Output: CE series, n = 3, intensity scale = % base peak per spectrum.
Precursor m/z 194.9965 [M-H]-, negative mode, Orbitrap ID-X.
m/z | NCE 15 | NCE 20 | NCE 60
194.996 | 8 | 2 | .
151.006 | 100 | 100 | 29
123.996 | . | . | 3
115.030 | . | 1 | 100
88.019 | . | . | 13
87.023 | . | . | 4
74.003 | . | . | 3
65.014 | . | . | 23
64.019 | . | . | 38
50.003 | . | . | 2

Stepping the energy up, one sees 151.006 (C7H4ClN2-) lose its lead to 115.030 (C7H3N2-).
fragments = 151.006 C7H4ClN2-; 115.030 C7H3N2-
formula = C8H5ClN2O2
smiles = O=C(O)c1n[nH]c2ccc(Cl)cc12
